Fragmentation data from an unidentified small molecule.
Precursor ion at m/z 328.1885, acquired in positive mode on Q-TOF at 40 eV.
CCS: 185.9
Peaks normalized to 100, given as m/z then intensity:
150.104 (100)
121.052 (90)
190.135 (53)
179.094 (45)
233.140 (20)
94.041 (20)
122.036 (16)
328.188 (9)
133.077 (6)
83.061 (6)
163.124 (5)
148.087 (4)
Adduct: [M+H]+
Formula: C16H21N7O
Groups: amide; aniline nitrogen; pyrimidine
Smiles: Cc1cc(NCC(C)NC(=O)c2nccnc2N)nc(C2CC2)n1
Name: 3-amino-N-[(2S)-1-[(2-cyclopropyl-6-methylpyrimidin-4-yl)amino]propan-2-yl]pyrazine-2-carboxamide
